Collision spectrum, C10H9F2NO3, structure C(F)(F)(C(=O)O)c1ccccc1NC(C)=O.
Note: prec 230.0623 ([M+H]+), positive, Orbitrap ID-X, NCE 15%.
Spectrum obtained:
mz,intensity
188.0520,999
210.0564,175
168.0458,117
170.0415,72
230.0627,56
43.0178,37
184.0572,25
162.0550,23
